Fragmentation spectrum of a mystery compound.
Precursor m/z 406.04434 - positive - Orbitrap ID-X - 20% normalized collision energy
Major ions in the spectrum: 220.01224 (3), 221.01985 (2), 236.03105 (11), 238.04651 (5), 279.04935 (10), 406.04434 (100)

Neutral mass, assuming [M+H]+: 406.04434 - 1.0073 = 405.0371 Da.
123 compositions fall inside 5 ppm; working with C18H16ClN3O2S2 (-0.5 ppm; RDBE 12).
How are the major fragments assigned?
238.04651 C10H12N3S2+, loss of C8H5ClO2
236.03105 C10H10N3S2+, loss of C8H7ClO2
Each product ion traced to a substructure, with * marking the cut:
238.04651 *N1CCc2nc(-c3csc(C)n3)sc2C1
236.03105 *N1CCc2nc(-c3csc(C)n3)sc2C1
Hit: GNF-Pf-2618, C18H16ClN3O2S2, Cc1nc(-c2nc3c(s2)CN(C(=O)COc2ccc(Cl)cc2)CC3)cs1
